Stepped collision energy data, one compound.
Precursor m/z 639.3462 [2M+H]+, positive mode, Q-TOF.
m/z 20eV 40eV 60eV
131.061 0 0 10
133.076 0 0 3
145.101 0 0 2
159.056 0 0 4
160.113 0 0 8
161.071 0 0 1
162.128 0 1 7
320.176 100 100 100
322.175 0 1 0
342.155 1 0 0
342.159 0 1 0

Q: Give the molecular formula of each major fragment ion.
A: 320.176 C20H22N3O+, 131.061 C8H7N2+
Q: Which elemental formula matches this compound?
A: C20H21N3O
Q: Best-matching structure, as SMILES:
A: CC1CC(c2ccccc2)CN1C(=O)Cc1c[nH]c2ncccc12
